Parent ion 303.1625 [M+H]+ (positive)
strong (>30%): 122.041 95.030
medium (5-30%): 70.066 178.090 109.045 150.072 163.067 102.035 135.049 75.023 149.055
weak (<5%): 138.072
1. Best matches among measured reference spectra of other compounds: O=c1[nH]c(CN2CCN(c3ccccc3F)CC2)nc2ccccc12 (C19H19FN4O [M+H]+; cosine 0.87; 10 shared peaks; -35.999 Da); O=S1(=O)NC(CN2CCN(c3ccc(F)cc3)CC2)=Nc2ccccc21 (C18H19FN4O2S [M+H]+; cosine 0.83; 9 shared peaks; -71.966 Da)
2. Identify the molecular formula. C16H19FN4O
3. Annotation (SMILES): Fc1ccccc1N1CCN(Cc2noc(C3CC3)n2)CC1
4. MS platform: Bruker timsTOF Pro 2
5. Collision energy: 60 eV
6. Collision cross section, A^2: 174.5
